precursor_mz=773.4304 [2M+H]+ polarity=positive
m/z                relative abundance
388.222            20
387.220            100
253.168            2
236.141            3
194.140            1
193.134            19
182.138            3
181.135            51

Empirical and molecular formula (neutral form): C21H27FN4O2. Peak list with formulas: 193.134 C11H17N2O+. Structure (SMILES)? CCn1nccc1C1OCCCC1CNC(=O)NC1c2ccccc2CC1F. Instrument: Bruker timsTOF Pro 2. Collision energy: stepped 20/40/60 eV. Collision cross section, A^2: 272.8.
